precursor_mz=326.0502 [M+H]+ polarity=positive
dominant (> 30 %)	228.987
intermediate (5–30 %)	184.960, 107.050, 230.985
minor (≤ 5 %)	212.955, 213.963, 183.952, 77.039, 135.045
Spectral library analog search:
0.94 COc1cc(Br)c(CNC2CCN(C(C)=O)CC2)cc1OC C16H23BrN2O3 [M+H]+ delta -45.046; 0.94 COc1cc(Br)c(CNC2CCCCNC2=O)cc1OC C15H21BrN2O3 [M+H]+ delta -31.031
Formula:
C13H16BrN3O2
Key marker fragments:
107.050 = hydroxybenzyl; 77.039 = phenyl
Can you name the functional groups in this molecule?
methoxy, secondary amine, benzene ring, pyrazole, aryl bromide
Structure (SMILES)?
COc1cc(Br)c(CNCc2cc[nH]n2)cc1OC
Which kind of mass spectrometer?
Bruker timsTOF Pro 2
CE:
stepped 20/40/60 eV
Collision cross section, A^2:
167.6
